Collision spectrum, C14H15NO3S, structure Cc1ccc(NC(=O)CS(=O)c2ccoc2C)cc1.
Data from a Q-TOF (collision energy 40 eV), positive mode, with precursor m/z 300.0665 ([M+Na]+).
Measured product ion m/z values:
ions = [
    (121.0322, 5),
    (128.0596, 4),
    (139.0048, 2),
    (145.9982, 2),
    (160.1124, 7),
    (170.0575, 100, "C9H9NNaO+"),
    (171.0654, 14, "C9H10NNaO+"),
    (172.0888, 16),
    (195.9796, 4)
]
CCS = 241.9
